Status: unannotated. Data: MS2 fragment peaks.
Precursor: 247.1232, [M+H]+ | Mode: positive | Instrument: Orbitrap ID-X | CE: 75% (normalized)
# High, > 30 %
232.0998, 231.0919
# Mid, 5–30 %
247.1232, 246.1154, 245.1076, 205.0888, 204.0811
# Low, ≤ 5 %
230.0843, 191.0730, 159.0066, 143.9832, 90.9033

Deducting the [M+H]+ adduct from the precursor gives 247.1232 - 1.0073 = 246.1159 Da.
The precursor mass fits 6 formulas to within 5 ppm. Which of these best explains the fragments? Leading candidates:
C17H14N2 +0.9 ppm, 98%
C9H15F5N2 +1.6 ppm, 98%
C7H12F2N8 +2.5 ppm, 97%
C9H18N4O2S +3.6 ppm, 0%
Equal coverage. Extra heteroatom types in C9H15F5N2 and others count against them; C17H14N2 stands (+0.9 ppm, RDBE 12).
Fragment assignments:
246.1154 C17H14N2+, loss of H
232.0998 C16H12N2+, loss of a methyl radical (CH3)
231.0919 C16H11N2+, loss of CH4
The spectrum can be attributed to ellipticine, C17H14N2, Cc1c2ccncc2c(C)c2c1[nH]c1ccccc12.
Alternative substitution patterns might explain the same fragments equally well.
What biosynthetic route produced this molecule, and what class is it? Alkaloids > Tryptophan alkaloids > Carboline alkaloids
From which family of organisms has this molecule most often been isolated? Apocynaceae
